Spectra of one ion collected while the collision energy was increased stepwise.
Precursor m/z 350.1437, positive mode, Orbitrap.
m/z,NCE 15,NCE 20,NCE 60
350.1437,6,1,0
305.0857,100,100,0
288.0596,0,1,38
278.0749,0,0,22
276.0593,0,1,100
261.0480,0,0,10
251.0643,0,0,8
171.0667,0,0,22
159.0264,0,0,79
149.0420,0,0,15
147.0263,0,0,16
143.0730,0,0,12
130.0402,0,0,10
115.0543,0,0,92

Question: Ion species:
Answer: [M+H]+
Question: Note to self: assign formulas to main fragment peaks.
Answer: 305.0857 C17H13N4S+, 288.0596 C17H10N3S+, 171.0667 C9H7N4+, 159.0264 C10H7S+, 149.0420 C9H9S+, 147.0263 C9H7S+
Question: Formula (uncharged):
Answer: C19H19N5S
Question: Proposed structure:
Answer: CN(C)C(CNc1ncnc2cnccc12)c1csc2ccccc12
